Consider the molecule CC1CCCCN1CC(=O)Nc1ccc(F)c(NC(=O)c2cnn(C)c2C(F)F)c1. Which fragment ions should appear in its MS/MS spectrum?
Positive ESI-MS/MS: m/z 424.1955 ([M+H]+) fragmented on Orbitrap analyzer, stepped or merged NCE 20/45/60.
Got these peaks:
mz = { 44.049, 55.054, 84.080, 112.112, 424.196 };
intensity = { 9, 6, 3, 100, 15 };
label = ["C2H6N+", "C4H7+", "C5H10N+", "C7H14N+", "C20H25F3N5O2+"]
